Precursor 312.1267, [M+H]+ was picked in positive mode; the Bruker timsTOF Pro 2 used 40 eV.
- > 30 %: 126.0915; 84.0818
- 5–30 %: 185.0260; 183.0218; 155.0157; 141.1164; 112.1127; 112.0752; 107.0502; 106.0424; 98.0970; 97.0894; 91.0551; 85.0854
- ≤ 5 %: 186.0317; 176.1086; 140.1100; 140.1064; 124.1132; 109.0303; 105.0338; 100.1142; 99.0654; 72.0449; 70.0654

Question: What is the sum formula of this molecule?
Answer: C15H21NO4S
Question: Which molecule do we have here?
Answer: 2-(4-methanesulfonylphenoxy)-1-(2-methylpiperidin-1-yl)ethan-1-one
Question: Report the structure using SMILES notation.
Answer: CC1CCCCN1C(=O)COc1ccc(S(C)(=O)=O)cc1
